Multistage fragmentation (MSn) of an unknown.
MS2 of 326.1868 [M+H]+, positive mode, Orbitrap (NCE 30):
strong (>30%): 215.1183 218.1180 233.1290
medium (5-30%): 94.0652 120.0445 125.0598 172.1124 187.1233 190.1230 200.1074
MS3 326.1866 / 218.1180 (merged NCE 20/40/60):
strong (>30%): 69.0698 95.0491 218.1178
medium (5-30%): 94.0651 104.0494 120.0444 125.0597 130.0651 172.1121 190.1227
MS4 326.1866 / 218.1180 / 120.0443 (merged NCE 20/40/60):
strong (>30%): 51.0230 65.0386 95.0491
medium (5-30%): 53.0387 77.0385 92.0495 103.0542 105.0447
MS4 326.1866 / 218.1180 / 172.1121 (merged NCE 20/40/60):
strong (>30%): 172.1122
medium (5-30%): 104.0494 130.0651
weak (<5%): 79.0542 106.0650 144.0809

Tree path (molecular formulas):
C19H24N3O2+, minus C6H8N2 gives C13H16NO2+, minus C6H10O gives C7H6NO+
C19H24N3O2+, minus C6H8N2 gives C13H16NO2+, minus CH2O2 gives C12H14N+
1. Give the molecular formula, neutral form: C19H23N3O2
2. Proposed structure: c1ccccc1NC(=O)CCCCCC(=O)Nc1ccccc1N
